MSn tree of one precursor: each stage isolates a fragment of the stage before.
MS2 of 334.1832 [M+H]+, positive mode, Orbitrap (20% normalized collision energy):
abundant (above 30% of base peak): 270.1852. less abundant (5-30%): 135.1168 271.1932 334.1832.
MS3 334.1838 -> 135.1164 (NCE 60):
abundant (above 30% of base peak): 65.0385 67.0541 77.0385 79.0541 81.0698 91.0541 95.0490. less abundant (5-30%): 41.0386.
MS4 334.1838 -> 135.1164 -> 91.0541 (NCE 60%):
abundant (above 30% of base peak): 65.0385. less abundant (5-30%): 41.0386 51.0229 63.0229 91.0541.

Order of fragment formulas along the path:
C19H28NO2S+ -(C9H13NO2S)-> C10H15+ -(C3H8)-> C7H7+
formula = C19H27NO2S
name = N-[3-(methanesulfinylmethyl)phenyl]-decahydronaphthalene-2-carboxamide
smiles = C[S+]([O-])Cc1cccc(NC(=O)C2CCC3CCCCC3C2)c1
